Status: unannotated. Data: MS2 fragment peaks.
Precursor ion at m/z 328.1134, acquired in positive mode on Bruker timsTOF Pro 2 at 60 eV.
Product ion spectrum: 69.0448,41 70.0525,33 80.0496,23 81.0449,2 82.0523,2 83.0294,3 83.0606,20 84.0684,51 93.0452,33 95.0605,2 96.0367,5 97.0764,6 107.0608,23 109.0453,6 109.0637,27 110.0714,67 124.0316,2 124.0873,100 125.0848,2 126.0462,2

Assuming [M+H]+, subtracting the adduct gives 328.1134 - 1.0073 = 327.1061 Da for the neutral.
formula_candidates=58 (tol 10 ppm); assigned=C14H18FN3O3S; error=+2.5 ppm; rdbe=7
So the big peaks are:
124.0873 C6H10N3+, loss of C8H9FO3S
110.0714 C5H8N3+, loss of C9H11FO3S
109.0453 C7H6F+, loss of C7H13N3O3S; fluorobenzyl
107.0608 C6H7N2+, loss of C8H12FNO3S
97.0764 C5H9N2+, loss of C9H10FNO3S
96.0367 C6H5F+, loss of C8H14N3O3S
93.0452 C5H5N2+, loss of C9H14FNO3S
83.0606 C4H7N2+, loss of C10H12FNO3S
80.0496 C5H6N+, loss of C9H13FN2O3S
Cleavage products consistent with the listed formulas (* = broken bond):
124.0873 *Nc1cn(C)nc1CC
109.0453 *c1ccc(*)c(F)c1C
107.0608 *c1cn(C)nc1CC
83.0606 *c1cn(C)nc1*
Structure: COc1ccc(S(=O)(=O)Nc2cn(C)nc2CC)c(C)c1F (C14H18FN3O3S).
